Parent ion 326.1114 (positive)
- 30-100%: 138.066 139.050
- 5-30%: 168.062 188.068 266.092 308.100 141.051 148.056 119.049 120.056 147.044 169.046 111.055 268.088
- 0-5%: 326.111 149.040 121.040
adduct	[M+H]+
neutral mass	325.1038
formula	C15H14F3N3O2
smiles	Cc1cnc(C(=O)NC(CO)c2ccccc2C(F)(F)F)cn1
instrument	Orbitrap ID-X
collision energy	NCE 20%
